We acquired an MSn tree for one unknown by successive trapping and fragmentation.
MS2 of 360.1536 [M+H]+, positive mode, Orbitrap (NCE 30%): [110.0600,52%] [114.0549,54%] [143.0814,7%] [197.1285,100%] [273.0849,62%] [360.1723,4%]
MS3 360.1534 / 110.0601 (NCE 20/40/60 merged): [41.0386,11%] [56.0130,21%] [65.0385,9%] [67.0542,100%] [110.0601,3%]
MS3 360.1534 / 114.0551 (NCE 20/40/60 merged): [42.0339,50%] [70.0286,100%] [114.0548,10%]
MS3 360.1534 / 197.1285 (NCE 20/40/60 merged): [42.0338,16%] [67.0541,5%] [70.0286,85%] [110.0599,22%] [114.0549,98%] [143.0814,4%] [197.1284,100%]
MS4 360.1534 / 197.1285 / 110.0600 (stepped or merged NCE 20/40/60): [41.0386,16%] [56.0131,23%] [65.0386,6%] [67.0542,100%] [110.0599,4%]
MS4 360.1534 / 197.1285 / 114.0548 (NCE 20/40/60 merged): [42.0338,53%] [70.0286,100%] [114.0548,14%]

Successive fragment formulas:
C16H21F3N3O3+, minus C10H13F3N2O2 gives C6H8NO+
C16H21F3N3O3+, minus C11H13F3N2O gives C5H8NO2+
C16H21F3N3O3+, minus C6H4F3NO gives C10H17N2O2+, minus C4H9NO gives C6H8NO+
C16H21F3N3O3+, minus C6H4F3NO gives C10H17N2O2+, minus C5H9N gives C5H8NO2+
FORMULA: C16H20F3N3O3
SMILES: O=C(N1CCOCC1)N1CCC(COc2cccc(C(F)(F)F)n2)C1
